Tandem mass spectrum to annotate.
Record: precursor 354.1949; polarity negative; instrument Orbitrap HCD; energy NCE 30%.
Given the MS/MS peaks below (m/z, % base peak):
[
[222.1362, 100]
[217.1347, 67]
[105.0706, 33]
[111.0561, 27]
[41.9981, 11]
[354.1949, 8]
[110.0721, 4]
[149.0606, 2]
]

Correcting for [M-H]-, the parent compound comes out at 354.1949 + 1.0073 = 355.2022 Da.
Tolerance 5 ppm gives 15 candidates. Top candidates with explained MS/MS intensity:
C16H26FN5O3 +0.6 ppm, 100%
C17H30N3O3P -0.9 ppm, 100%
C19H25N5O2 +3.8 ppm, 100%
Result: C19H25N5O2 (+3.8 ppm, RDBE 10). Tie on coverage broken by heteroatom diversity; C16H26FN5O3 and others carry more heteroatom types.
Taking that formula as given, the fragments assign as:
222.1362 C10H16N5O-, loss of C9H8O
217.1347 C13H17N2O-, loss of C6H7N3O
111.0561 C5H7N2O-, loss of C14H17N3O
110.0721 C5H8N3-, loss of C14H16N2O2
105.0706 C8H9-, loss of C11H15N5O2
41.9981 CNO-, loss of C18H24N4O; cyanate
With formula C19H25N5O2, the structure that explains the spectrum is Cc1ccc(CC(=O)N2CCN(C(=O)Nc3cc(C)nn3C)CC2)cc1.
